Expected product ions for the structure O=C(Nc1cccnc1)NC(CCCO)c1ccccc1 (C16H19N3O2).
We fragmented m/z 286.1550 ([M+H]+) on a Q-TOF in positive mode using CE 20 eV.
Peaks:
95.061 9 C5H7N2+
121.040 100 C6H5N2O+
131.086 58 C10H11+
138.067 3 C6H8N3O+
149.096 23 C10H13O+
166.123 10 C10H16NO+
286.155 12 C16H20N3O2+
CCS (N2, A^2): 172.6
